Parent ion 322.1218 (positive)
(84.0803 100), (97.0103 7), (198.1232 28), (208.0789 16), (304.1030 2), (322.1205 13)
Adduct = [M+H]+
Formula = C15H19N3O3S
Fragments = 208.0789 C11H14NOS+; 198.1232 C9H16N3O2+; 97.0103 C5H5S+; 84.0803 C5H10N+
Name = 1-{3-[(3-methyl-1,2,4-oxadiazol-5-yl)methoxy]piperidino}-2-(3-thienyl)-1-ethanone
Smiles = Cc1noc(COC2CCCN(C(=O)Cc3ccsc3)C2)n1
Instrument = Orbitrap ID-X
Collision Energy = NCE 30%
